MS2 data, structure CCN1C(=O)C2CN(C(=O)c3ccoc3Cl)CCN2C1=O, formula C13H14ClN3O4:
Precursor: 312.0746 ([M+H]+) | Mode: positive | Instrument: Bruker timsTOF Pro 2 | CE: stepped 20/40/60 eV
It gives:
BIG PEAKS: [128.974 [C5H2ClO2+]]
MID-SIZE PEAKS: [72.984 [C3H2Cl+],86.963,312.075 [C13H15ClN3O4+]]
SMALL PEAKS: [100.979 [C4H2ClO+]]
CCS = 166.0
